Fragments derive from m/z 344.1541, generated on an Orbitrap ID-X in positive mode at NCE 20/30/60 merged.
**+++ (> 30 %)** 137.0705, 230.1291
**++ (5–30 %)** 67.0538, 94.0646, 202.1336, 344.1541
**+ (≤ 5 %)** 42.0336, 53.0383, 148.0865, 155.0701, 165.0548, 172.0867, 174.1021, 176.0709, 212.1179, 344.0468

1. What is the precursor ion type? [M+H]+
2. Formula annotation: C17H21N5OS
3. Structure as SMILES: Cc1csc(NC(=O)C2CCCN(c3cc4c(nn3)CCC4)C2)n1
4. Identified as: 1-{5H,6H,7H-cyclopenta[c]pyridazin-3-yl}-N-(4-methyl-1,3-thiazol-2-yl)piperidine-3-carboxamide
